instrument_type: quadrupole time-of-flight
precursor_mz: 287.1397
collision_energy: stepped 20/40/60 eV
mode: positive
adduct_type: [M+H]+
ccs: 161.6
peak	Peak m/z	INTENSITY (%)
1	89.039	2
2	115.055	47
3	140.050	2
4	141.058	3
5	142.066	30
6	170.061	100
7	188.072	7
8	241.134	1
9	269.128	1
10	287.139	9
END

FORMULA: C16H18N2O3
FRAGMENTS: 170.061 C11H8NO+, 142.066 C10H8N+
GROUPS: carboxylic acid, amide, benzene ring, pyridine
NAME: 2-[1-(2-methylquinolin-8-yl)-N-propylformamido]acetic acid
SMILES: CCCN(CC(=O)O)C(=O)c1cccc2ccc(C)nc12
